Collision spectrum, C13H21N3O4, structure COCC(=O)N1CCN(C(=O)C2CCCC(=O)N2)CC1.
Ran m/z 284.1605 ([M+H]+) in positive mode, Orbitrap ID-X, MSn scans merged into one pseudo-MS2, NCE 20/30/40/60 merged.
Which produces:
**STRONG** 45.0335 [C2H5O+],55.0178 [C3H3O+],98.0599 [C5H8NO+],159.1127 [C7H15N2O2+],284.1605 [C13H22N3O4+]
**MEDIUM** 56.0494 [C3H6N+],70.0649 [C4H8N+],87.0915 [C4H11N2+],99.0915 [C5H11N2+],116.0705 [C5H10NO2+]
**WEAK** 42.0338 [C2H4N+],44.0494 [C2H6N+],55.0541 [C4H7+],85.0758 [C4H9N2+],141.1021 [C7H13N2O+],142.0862 [C7H12NO2+]
